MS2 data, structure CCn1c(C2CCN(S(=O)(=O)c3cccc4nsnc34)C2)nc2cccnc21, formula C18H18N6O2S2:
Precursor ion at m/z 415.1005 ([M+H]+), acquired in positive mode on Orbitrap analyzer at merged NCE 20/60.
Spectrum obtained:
mz 415.100; h 999,
mz 174.103; h 481,
mz 172.087; h 248,
mz 146.071; h 176,
mz 148.087; h 103,
mz 160.087; h 85,
mz 120.055; h 71,
mz 173.095; h 46,
mz 135.001; h 45,
mz 216.974; h 39,
mz 187.098; h 36,
mz 133.063; h 33,
mz 215.129; h 29,
mz 161.095; h 26,
mz 188.118; h 25,
mz 145.063; h 22
